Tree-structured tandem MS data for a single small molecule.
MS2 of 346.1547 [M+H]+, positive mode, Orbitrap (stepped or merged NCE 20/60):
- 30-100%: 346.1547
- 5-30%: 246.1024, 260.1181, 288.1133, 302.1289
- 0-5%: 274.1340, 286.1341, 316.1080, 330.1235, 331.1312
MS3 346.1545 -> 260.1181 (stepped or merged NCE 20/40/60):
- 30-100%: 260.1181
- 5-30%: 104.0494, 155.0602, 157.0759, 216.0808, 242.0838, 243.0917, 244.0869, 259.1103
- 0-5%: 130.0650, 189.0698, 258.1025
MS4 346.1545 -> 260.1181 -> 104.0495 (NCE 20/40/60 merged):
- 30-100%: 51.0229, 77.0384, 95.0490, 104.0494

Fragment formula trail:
C21H20N3O2+ -(C4H6O2)-> C17H14N3+
FORMULA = C21H19N3O2
SMILES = CCc1c(-c2ccccc2)nc(N)c(C#N)c1-c1ccc(O)c(OC)c1
NAME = 2-amino-5-ethyl-4-(4-hydroxy-3-methoxyphenyl)-6-phenylnicotinonitrile
